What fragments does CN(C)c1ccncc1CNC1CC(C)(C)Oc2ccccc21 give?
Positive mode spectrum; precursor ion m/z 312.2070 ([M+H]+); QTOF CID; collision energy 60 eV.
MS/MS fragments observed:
79.043	11	C5H5N+
80.050	15	C5H6N+
91.055	15	C7H7+
94.065	11	C6H8N+
107.050	14	C7H7O+
107.061	50	C6H7N2+
119.062	11	C7H7N2+
121.077	12	C7H9N2+
123.092	100	C7H11N2+
137.108	10	C8H13N2+
